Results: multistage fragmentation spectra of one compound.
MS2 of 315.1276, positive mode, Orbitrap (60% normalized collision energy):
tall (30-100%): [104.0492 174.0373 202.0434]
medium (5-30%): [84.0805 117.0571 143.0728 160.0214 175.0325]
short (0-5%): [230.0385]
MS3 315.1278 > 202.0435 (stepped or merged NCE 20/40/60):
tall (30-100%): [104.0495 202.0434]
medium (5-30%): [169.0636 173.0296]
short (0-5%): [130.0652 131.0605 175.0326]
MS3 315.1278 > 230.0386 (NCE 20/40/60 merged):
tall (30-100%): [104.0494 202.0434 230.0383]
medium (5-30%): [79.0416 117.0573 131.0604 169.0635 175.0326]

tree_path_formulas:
C16H19N4OS+ -(C6H11NO)-> C10H8N3S+
C16H19N4OS+ -(C5H11N)-> C11H8N3OS+
Question: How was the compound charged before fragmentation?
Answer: [M+H]+
Question: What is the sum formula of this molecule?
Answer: C16H18N4OS
Question: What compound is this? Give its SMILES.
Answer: O=C(CSc1ccc(-c2ccncc2)nn1)N1CCCCC1
